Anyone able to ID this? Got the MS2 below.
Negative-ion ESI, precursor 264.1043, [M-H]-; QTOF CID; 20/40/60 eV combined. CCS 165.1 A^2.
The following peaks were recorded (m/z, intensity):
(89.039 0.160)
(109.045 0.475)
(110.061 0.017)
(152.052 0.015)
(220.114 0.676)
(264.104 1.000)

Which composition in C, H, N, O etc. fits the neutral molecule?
C14H16FNO3
functional_groups:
carboxylic acid; amide; benzene ring; aryl fluoride
Compound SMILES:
C1CCCC1(NC(=O)c1ccc(C)c(F)c1)C(=O)O
